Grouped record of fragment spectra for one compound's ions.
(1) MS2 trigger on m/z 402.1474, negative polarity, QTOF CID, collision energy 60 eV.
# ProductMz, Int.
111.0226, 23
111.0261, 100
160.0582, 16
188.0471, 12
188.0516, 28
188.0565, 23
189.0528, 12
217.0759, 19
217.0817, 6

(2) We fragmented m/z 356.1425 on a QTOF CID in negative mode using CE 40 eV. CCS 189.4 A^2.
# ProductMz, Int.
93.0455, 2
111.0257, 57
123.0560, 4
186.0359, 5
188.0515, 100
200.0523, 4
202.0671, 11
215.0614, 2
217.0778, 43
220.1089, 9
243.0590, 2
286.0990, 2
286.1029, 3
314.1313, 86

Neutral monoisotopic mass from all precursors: 357.1492 from 402.1474 as [M+HCOO]-; 357.1498 from 356.1425 as [M-H]-.
Question: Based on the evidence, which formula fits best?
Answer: C19H20FN3O3
Question: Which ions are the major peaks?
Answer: from the [M-H]- precursor, 314.1313 C17H17FN3O2-, 217.0778 C12H10FN2O-, 202.0671 C12H9FNO-, 188.0515 C11H7FNO-, 111.0257 C6H4FO-
Question: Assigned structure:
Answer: CC(=O)N1CCCC1C(=O)NCc1ccnc(Oc2ccc(F)cc2)c1
